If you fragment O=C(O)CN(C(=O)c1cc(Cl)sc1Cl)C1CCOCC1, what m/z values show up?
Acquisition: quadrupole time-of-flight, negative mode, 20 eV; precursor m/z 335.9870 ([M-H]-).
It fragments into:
s [>30%]: 256.020	335.985
m [5-30%]: 300.009	264.032	236.039
w [<5%]: 214.944	184.061	114.941
